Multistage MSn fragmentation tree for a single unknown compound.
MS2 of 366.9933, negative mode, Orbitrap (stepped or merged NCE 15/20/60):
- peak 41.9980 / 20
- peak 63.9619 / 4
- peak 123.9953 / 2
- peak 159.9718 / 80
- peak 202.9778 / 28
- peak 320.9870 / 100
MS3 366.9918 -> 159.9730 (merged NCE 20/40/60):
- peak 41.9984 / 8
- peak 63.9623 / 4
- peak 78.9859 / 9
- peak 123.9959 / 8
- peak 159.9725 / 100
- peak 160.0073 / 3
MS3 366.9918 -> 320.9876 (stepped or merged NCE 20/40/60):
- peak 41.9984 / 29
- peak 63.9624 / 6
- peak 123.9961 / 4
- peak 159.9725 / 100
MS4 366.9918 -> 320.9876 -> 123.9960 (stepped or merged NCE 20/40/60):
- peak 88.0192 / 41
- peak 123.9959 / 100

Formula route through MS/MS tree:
C12H13Cl2N2O5S- -(C6H9NO5S)-> C6H4Cl2N-
C12H13Cl2N2O5S- -(CH2O2)-> C11H11Cl2N2O3S- -(C5H8ClNO3S)-> C6H3ClN-
- Ion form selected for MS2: [M+HCOO]-
- Molecular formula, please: C11H12Cl2N2O3S
- Identify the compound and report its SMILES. O=C(Nc1ccc(Cl)c(Cl)c1)NC1CCS(=O)(=O)C1
